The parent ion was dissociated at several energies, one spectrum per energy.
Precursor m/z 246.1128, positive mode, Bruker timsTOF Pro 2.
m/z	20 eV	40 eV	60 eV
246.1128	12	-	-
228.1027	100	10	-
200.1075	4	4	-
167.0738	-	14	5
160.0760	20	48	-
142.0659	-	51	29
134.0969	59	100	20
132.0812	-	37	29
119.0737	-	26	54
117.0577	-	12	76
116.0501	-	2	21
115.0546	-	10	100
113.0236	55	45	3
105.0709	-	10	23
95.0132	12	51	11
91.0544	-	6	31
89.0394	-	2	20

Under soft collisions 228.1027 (C14H14NO2+) leads; under hard collisions 115.0546 (C9H7+) leads.
Which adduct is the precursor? [M+H]+
Empirical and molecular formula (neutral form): C14H15NO3
Proposed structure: Cc1cccc2c1CCN2C(=O)C1(C(=O)O)CC1
Name: 1-(4-methyl-2,3-dihydro-1H-indole-1-carbonyl)cyclopropane-1-carboxylic acid
